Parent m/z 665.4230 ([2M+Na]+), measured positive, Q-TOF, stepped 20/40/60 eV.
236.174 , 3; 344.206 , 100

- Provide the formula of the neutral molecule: C16H27N5O2
- Looking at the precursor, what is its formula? C32H54N10NaO4+
- Double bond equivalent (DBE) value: 6
- Deduced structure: CCN1CCOC(CN2CCN(C(=O)Cc3ccn[nH]3)CC2)C1
- What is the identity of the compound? 1-{4-[(4-ethylmorpholin-2-yl)methyl]piperazin-1-yl}-2-(1H-pyrazol-5-yl)ethan-1-one
